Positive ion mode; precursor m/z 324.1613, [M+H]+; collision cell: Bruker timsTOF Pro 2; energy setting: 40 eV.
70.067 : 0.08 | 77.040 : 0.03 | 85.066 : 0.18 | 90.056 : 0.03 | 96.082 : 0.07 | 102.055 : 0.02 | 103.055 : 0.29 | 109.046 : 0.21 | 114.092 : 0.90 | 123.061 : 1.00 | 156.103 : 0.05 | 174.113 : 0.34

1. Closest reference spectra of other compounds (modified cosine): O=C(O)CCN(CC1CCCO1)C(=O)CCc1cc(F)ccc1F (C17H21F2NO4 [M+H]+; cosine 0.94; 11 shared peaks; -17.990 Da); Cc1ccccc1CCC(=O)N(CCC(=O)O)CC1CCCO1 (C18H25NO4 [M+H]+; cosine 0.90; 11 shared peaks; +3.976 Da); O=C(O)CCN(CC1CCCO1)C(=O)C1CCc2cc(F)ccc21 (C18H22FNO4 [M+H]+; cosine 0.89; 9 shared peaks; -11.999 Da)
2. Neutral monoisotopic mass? 323.1533
3. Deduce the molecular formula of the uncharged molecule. C17H22FNO4
4. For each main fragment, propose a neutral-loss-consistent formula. 174.113 C8H16NO3+, 156.103 C8H14NO2+, 123.061 C8H8F+, 114.092 C6H12NO+, 109.046 C7H6F+, 96.082 C6H10N+, 85.066 C5H9O+, 70.067 C4H8N+
5. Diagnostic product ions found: 109.046 = fluorobenzyl
6. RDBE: 7
7. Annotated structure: c1(F)ccccc1CCC(=O)N(CCC(=O)O)CC1CCCO1
